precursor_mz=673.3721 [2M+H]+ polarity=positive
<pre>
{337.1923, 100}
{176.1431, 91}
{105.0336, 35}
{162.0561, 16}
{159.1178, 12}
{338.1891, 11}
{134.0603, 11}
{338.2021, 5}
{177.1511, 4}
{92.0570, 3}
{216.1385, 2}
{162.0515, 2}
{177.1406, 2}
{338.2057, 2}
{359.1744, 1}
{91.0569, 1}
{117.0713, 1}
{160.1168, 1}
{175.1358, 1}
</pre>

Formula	C21H24N2O2
Fragments	337.1923 C21H25N2O2+, 177.1511 C12H19N+, 176.1431 C12H18N+, 162.0561 C9H8NO2+, 159.1178 C12H15+, 134.0603 C8H8NO+, 105.0336 C7H5O+
Diagnostic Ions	105.0336 = benzoyl
Smiles	O=C(CNC(=O)c1ccccc1)NC1CCC(c2ccccc2)CC1
Instrument	Bruker timsTOF Pro 2
Collision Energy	stepped 20/40/60 eV
Ccs	264.7
